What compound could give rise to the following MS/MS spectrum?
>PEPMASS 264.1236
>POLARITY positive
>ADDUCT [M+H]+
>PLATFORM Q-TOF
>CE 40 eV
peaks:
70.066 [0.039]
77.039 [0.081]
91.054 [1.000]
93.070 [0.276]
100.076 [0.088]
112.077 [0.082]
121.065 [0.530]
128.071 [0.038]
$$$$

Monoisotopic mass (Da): 263.1158
Annotated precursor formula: C14H18NO4+
Top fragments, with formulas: 121.065 C8H9O+, 112.077 C6H10NO+, 100.076 C5H10NO+, 93.070 C7H9+, 91.054 C7H7+
m/z 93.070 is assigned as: C7H9+
Loss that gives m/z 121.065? C6H9NO3
Is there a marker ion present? 77.039 = phenyl, 70.066 = pyrrolinium (proline/pyrrolidine immonium)
What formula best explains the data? C14H17NO4
Calc. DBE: 7
Annotated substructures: carboxylic acid; amide; benzene ring; pyrrolidine
Predicted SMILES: Cc1ccc(OCC(=O)N2CCCC2C(=O)O)cc1
